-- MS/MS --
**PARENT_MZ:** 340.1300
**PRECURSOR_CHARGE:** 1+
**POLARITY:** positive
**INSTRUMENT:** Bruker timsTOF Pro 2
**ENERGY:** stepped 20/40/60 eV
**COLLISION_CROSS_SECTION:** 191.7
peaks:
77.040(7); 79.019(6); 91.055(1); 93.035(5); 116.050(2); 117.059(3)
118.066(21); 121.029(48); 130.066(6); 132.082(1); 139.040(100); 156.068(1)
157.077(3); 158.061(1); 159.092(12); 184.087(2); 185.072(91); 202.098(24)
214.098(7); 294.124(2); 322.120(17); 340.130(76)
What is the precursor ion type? [M+H]+
Which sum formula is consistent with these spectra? C18H17N3O4
Major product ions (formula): 322.120 C18H16N3O3+; 214.098 C12H12N3O+; 202.098 C11H12N3O+; 185.072 C11H9N2O+; 159.092 C10H11N2+; 139.040 C7H7O3+; 121.029 C7H5O2+; 77.040 C6H5+
Are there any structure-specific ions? 77.040 = phenyl
functional_groups: carboxylic acid; amide; benzene ring; furan; pyrazole
Annotated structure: Cc1oc(CNC(=O)c2cnn(-c3ccccc3)c2C)cc1C(=O)O
